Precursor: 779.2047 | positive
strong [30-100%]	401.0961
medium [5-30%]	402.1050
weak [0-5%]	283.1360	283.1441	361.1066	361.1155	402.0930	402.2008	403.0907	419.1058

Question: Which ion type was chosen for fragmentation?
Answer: [2M+Na]+
Question: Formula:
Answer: C18H22N2O3S2
Question: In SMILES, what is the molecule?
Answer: Cc1csc(-c2cccc(S(=O)(=O)N3CC4CCCC(C3)C4O)c2)n1
Question: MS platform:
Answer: Bruker timsTOF Pro 2
Question: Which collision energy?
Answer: 60 eV
Question: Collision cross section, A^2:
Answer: 278.0
